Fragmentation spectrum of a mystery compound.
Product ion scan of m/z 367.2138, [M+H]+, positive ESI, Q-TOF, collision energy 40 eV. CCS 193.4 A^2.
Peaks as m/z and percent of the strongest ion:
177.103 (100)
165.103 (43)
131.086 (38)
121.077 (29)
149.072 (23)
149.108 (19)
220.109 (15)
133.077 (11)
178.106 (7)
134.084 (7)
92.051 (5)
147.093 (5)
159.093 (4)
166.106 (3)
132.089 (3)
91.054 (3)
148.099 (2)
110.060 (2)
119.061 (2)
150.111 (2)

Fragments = 177.103 C10H13N2O+, 165.103 C9H13N2O+, 149.072 C8H9N2O+, 131.086 C10H11+, 121.077 C7H9N2+
Formula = C21H26N4O2
Groups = aniline nitrogen; urea; benzene ring; pyridine; morpholine
Smiles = O=C(NCc1cccnc1N1CCOCC1)NC1CCCc2ccccc21
